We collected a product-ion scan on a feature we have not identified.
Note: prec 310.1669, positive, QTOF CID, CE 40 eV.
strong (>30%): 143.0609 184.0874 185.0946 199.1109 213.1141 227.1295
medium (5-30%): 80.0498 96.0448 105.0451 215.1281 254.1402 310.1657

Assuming [M+H]+, subtracting the adduct gives 310.1669 - 1.0073 = 309.1596 Da for the neutral.
10 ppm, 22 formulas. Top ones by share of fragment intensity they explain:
C17H19N5O +2.1 ppm, 95%
C9H20F5N5O +2.7 ppm, 59%
C13H24FNO6 +2.8 ppm, 40%
C9H23N7O3S +4.3 ppm, 88%
C10H24N5O4P +9.8 ppm, 88%
Going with C17H19N5O here - most fragments fit it, +2.1 ppm off, RDBE 11.
My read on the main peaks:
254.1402 C14H16N5+, loss of C3H4O
227.1295 C13H15N4+, loss of C4H5NO
215.1281 C12H15N4+, loss of C5H5NO
213.1141 C12H13N4+, loss of C5H7NO
184.0874 C11H10N3+, loss of C6H10N2O
105.0451 C6H5N2+, loss of C11H15N3O
96.0448 C5H6NO+, loss of C12H14N4
80.0498 C5H6N+, loss of C12H14N4O
Identified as N,5,6-trimethyl-N-[(5-methyl-1,2-oxazol-3-yl)methyl]-2-(pyridin-3-yl)pyrimidin-4-amine (C17H19N5O); SMILES: C(c1cc(C)on1)N(C)c1nc(-c2cccnc2)nc(C)c1C
